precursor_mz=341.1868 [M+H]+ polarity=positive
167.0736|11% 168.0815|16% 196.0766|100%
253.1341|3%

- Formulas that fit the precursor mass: C20H24N2O3 (+2.4 ppm), C20H24F4 (-5.6 ppm), C15H30F2N2S2 (-6.8 ppm); 41 CHNOPSFCl formulas within 10 ppm
- Composition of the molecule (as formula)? C20H24N2O3
- Which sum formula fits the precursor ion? C20H25N2O3+
- Assign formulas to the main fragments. 196.0766 C13H10NO+, 168.0815 C12H10N+, 167.0736 C12H9N+
- Anyone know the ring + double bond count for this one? 10
- Resolved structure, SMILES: Cc1c(C(=O)NC(C)COC2CCOC2)cccc1-c1ccccn1
- MS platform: Bruker timsTOF Pro 2
- Which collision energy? 40 eV
- CCS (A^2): 175.8
